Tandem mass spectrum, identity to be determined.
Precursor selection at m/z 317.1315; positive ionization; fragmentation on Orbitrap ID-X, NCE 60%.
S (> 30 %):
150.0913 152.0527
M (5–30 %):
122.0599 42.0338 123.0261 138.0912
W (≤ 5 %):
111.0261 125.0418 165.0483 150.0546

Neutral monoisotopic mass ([M+H]+): 317.1315 - 1.0073 = 316.1242 Da
Searched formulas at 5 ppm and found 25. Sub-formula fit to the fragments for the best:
C17H20N2O2S -1.0 ppm, 100%
C12H21ClN6S +1.7 ppm, 86%
C14H18F2N2O4 +2.4 ppm, 74%
C10H17FN8OS +3.9 ppm, 99%
C14H21FN2O3S -4.6 ppm, 100%
Equal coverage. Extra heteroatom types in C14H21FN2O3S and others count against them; C17H20N2O2S stands (-1.0 ppm, RDBE 9).
Key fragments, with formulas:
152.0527 C8H10NS+, loss of C9H11NO2
150.0913 C9H12NO+, loss of C8H9NOS
123.0261 C7H7S+, loss of C10H14N2O2
122.0599 C7H8NO+, loss of C10H13NOS
42.0338 C2H4N+, loss of C15H17NO2S
Confirmed: CCOc1ccc(NC(=O)CN2CCc3sccc3C2)cc1 (C17H20N2O2S).
